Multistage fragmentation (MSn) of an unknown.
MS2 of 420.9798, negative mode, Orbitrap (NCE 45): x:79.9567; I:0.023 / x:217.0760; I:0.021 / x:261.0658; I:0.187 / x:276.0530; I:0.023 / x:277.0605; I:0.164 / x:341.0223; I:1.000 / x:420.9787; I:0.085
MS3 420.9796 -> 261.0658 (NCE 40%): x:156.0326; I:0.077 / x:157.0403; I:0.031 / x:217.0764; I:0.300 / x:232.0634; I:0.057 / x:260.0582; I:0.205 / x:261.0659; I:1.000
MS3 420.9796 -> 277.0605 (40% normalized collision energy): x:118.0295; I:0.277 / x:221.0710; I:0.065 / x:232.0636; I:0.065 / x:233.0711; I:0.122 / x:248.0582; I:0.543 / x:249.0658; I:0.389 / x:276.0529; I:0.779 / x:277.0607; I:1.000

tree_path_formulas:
C16H9N2O8S2- -(O6S2)-> C16H9N2O2-
Adduct: [M-H]-. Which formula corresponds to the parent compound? C16H10N2O8S2. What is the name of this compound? Indigotindisulfonic acid. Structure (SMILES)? O=C1C(c2[nH]c3ccc(S(=O)(=O)O)cc3c2O)=Nc2ccc(S(=O)(=O)O)cc21.
